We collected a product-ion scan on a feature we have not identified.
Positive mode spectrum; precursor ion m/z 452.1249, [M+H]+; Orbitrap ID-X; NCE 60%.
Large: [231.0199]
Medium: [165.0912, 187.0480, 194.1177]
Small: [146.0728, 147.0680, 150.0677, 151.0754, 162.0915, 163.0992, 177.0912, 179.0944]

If [M+H]+ is correct, the neutral compound is 452.1249 - 1.0073 = 451.1176 Da.
Accurate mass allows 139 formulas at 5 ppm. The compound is C21H20F3N3O3S (-0.3 ppm, 12 rings plus double bonds).
Can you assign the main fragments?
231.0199 C9H6F3N2S+, loss of C12H15NO3
194.1177 C11H16NO2+, loss of C10H5F3N2OS
187.0480 C8H6F3N2+, loss of C13H15NO3S
177.0912 C11H13O2+, loss of C10H8F3N3OS
165.0912 C10H13O2+, loss of C11H8F3N3OS
162.0915 C10H12NO+, loss of C11H9F3N2O2S
147.0680 C9H9NO+, loss of C12H12F3N2O2S
Fragment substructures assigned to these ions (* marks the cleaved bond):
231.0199 *CSc1nc(C)cc(C(F)(F)F)c1C#N
194.1177 *N1CCc2cc(OC)c(OC)cc2C1
187.0480 *c1nc(C)cc(C(F)(F)F)c1C#N
177.0912 *CCc1cc(OC)c(OC)cc1C*
Spectrum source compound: COc1cc2c(cc1OC)CN(C(=O)CSc1nc(C)cc(C(F)(F)F)c1C#N)CC2, C21H20F3N3O3S.
